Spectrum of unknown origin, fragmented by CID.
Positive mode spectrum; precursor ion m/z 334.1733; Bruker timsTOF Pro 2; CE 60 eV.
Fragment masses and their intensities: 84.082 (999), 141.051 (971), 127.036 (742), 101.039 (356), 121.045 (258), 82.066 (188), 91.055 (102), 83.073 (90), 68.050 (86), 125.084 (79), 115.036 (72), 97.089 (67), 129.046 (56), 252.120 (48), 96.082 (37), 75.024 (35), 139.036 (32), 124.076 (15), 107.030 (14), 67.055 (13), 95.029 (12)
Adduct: [M+H]+
Formula: C18H21F2N3O
Smiles: Cc1nccn1CC1CCCN1C(=O)CCc1cccc(F)c1F
